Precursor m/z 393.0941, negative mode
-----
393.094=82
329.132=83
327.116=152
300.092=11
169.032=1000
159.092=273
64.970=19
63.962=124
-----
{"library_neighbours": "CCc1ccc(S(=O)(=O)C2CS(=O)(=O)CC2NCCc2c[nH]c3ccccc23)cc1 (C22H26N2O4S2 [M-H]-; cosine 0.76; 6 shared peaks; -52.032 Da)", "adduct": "[M-H]-", "formula": "C18H22N2O4S2", "fragments": "329.132 C18H21N2O2S-; 327.116 C18H19N2O2S-; 169.032 C8H9O2S-; 159.092 C10H11N2-; 63.962 O2S-", "neutral_losses": "O2S (sulfur dioxide) to 329.132", "smiles": "Cc1ccc(C)c(S(=O)(=O)Nc2ccc(N3CCCCS3(=O)=O)cc2)c1", "instrument": "Orbitrap ID-X", "collision_energy": "30% (normalized)"}
